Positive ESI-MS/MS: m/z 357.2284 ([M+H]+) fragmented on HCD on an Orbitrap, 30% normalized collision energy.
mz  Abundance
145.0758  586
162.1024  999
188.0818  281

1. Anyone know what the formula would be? C20H28N4O2
2. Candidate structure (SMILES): Cc1ccc2nc(CNC(=O)NC3CCC4(CCOCC4)CC3)cn2c1
